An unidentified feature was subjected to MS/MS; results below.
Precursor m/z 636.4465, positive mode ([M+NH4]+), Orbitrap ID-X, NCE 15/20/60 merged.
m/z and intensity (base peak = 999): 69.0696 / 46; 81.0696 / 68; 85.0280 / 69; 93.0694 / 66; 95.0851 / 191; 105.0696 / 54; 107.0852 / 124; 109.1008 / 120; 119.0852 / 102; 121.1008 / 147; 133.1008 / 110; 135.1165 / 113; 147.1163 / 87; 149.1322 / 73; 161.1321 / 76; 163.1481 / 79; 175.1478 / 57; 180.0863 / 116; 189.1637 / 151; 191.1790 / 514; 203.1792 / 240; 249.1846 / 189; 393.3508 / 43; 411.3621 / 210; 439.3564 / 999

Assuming [M+NH4]+, subtracting the adduct gives 636.4465 - 18.0338 = 618.4127 Da for the neutral.
Mass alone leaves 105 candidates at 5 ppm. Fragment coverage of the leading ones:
C30H51FN10O3 -0.5 ppm, 100%
C36H58O8 -0.8 ppm, 100%
C35H53F3N4O2 +1.0 ppm, 100%
C31H55N8O3P -1.3 ppm, 100%
C33H50N10O2 +1.4 ppm, 100%
Parsimony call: C36H58O8 (-0.8 ppm, RDBE 8) beats C33H50N10O2, which covers the fragments equally but needs more heteroatom kinds.
Explaining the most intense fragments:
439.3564 C30H47O2+, loss of C6H15NO6
411.3621 C29H47O+, loss of C7H15NO7
249.1846 C16H25O2+, loss of C20H37NO6
203.1792 C15H23+, loss of C21H39NO8
191.1790 C14H23+, loss of C22H39NO8
189.1637 C14H21+, loss of C22H41NO8
121.1008 C9H13+, loss of C27H49NO8
107.0852 C8H11+, loss of C28H51NO8
95.0851 C7H11+, loss of C29H51NO8
Assign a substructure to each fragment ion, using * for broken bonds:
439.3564 *C(=O)C12CCC(C)(C)CC1C1=CCC3C4(C)CCC(O)C(C)(C)C4CCC3(C)C1(C)CC2
411.3621 *C12CCC(C)(C)CC1C1=CCC3C4(C)CCC(O)C(C)(C)C4CCC3(C)C1(C)CC2
Formula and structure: C36H58O8; CC1(C)CCC2(C(=O)OC3OC(CO)C(O)C(O)C3O)CCC3(C)C(=CCC4C5(C)CCC(O)C(C)(C)C5CCC43C)C2C1
